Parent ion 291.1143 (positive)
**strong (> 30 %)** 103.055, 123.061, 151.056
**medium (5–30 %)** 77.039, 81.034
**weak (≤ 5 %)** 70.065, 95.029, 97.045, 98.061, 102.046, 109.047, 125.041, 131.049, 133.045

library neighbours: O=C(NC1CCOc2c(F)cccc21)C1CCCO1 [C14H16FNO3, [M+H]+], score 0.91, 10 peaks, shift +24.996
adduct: [M+H]+
candidate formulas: C15H15FN2O3 (+1.2 ppm), C13H20FO4P (-4.5 ppm), C7H20ClFN6OS (-7.5 ppm); 41 CHNOPSFCl formulas within 10 ppm
formula: C15H15FN2O3
diagnostic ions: 109.047 = fluorobenzyl; 77.039 = phenyl
smiles: c1(CNC(=O)NC2CCOc3ccc(F)cc32)ccoc1
instrument: Bruker timsTOF Pro 2
collision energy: 40 eV
ccs: 161.4
